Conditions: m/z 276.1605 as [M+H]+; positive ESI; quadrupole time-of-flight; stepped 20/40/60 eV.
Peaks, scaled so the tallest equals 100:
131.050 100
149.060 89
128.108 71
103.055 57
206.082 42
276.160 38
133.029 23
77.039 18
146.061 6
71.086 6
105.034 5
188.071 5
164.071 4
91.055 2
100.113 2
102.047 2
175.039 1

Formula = C16H21NO3
Groups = lactone, amide, benzene ring
Smiles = CCC(CC)N(C)C(=O)CC1OC(=O)c2ccccc21
